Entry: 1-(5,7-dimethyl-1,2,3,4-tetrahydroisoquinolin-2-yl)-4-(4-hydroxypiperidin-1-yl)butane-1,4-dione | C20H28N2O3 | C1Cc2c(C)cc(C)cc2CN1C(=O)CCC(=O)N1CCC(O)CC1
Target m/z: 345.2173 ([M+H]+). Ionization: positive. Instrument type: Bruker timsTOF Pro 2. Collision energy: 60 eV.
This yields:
84.081 450 C5H10N+
105.071 312 C8H9+
128.068 291
129.070 209 C10H9+
130.078 548 C10H10+
133.102 261 C10H13+
145.102 999 C11H13+
156.102 775 C8H14NO2+
162.129 274 C11H16N+
170.097 231 C12H12N+
184.099 542 C9H14NO3+
188.108 178 C12H14NO+
CCS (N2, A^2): 193.4
